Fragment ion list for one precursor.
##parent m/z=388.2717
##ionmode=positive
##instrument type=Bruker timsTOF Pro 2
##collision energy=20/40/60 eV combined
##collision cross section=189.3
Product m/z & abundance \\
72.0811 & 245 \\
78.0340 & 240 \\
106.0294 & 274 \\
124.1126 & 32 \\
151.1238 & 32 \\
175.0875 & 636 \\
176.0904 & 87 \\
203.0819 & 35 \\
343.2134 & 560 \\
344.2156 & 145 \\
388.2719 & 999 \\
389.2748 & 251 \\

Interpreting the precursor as [M+H]+ gives M = 388.2717 - 1.0073, i.e. 387.2644 Da.
formula_candidates=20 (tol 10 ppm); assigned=C21H33N5O2; error=+2.6 ppm; rdbe=8
Interpreting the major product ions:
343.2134 C19H27N4O2+, loss of dimethylamine or ethylamine (C2H7N)
175.0875 C10H11N2O+, loss of C11H23N3O
106.0294 C6H4NO+, loss of C15H30N4O
78.0340 C5H4N+, loss of C16H30N4O2
72.0811 C4H10N+, loss of C17H24N4O2
Explained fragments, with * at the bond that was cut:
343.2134 *CCN1CCC(CNC(=O)C2CCCN2C(=O)c2ccccn2)CC1
175.0875 *C1CCCN1C(=O)c1ccccn1
106.0294 *C(=O)c1ccccn1
78.0340 *c1ccccn1
The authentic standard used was (2S)-N-({1-[2-(dimethylamino)ethyl]piperidin-4-yl}methyl)-1-(pyridine-2-carbonyl)pyrrolidine-2-carboxamide, C21H33N5O2, SMILES CN(C)CCN1CCC(CNC(=O)C2CCCN2C(=O)c2ccccn2)CC1.
